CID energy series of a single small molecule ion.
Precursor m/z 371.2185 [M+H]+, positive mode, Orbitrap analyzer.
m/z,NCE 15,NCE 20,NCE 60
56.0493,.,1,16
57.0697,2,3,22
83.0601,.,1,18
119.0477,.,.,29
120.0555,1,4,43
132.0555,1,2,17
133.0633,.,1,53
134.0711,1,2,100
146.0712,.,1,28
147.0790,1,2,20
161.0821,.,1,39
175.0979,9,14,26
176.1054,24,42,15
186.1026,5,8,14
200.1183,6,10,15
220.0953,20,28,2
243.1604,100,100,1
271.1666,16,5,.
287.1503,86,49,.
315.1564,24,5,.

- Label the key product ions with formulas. 315.1564 C15H19N6O2+; 271.1666 C14H19N6+; 200.1183 C12H14N3+; 186.1026 C11H12N3+; 83.0601 C4H7N2+; 57.0697 C4H9+; 56.0493 C3H6N+
- Chemical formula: C19H26N6O2
- Report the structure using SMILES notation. CC(C)(C)OC(=O)N1CCN(c2cccc(-n3cc(C4CC4)nn3)n2)CC1
- Identify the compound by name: tert-butyl 4-[6-(4-cyclopropyl-1H-1,2,3-triazol-1-yl)pyridin-2-yl]piperazine-1-carboxylate
